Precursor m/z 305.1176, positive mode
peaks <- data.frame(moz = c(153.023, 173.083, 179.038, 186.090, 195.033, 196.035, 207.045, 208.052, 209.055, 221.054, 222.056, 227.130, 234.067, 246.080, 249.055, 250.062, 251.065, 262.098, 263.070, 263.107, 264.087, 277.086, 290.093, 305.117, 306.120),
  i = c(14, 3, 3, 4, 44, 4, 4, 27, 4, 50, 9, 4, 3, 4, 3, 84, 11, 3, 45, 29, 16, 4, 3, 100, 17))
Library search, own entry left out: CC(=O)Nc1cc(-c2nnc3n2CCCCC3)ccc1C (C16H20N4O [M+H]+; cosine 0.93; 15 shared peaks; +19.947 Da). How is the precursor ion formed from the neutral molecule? [M+H]+. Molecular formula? C15H17ClN4O. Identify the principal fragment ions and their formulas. 277.086 C13H14ClN4O+; 263.107 C13H16ClN4+; 263.070 C12H12ClN4O+; 250.062 C11H11ClN4O+; 207.045 C9H8ClN4+. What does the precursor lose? C2H4 (ethylene) to 277.086; C2H2O (ketene) to 263.107. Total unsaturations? 9. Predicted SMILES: CC(=O)Nc1ccc(Cl)c(-c2nnc3n2CCCCC3)c1. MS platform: Bruker timsTOF Pro 2. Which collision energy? 40 eV. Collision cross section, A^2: 169.2.
